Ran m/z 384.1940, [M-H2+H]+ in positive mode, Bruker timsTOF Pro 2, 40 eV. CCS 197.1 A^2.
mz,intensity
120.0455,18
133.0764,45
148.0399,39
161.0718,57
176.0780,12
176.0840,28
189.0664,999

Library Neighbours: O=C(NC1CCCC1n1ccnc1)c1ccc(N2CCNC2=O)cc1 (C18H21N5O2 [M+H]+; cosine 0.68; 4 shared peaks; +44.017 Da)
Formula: C21H27N3O4
Fragments: 189.0664 C10H9N2O2+, 161.0718 C9H9N2O+, 133.0764 C8H9N2+
Rdbe: 10
Smiles: Cc1ccc(-c2nn(C)cc2C(=O)N2CCC3CC(CC(=O)O)CCC3C2)o1
Name: 2-{2-[1-methyl-3-(5-methylfuran-2-yl)-1H-pyrazole-4-carbonyl]-decahydroisoquinolin-6-yl}acetic acid
